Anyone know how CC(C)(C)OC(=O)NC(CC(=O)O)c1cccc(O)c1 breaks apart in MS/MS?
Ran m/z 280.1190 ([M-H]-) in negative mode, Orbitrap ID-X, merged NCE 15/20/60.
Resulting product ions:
41.9980 <41%> 119.0495 <11%> 162.0552 <38%> 206.0449 <100%>
